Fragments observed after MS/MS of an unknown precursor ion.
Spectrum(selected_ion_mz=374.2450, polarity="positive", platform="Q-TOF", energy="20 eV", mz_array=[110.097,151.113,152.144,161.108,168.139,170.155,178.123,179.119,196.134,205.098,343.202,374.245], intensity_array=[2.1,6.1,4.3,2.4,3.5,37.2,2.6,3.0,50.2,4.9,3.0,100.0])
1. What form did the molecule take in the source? [M+H]+
2. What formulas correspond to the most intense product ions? 343.202 C20H27N2O3+; 205.098 C11H13N2O2+; 196.134 C11H18NO2+; 179.119 C10H15N2O+; 170.155 C10H20NO+; 168.139 C10H18NO+; 152.144 C10H18N+; 151.113 C10H15O+
3. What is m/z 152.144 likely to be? C10H18N+
4. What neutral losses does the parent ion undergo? CH5N (methylamine) to 343.202
5. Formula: C21H31N3O3
6. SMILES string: CNC(=O)c1cccc(CCNC(=O)N2CCCC(C3CCCCO3)C2)c1
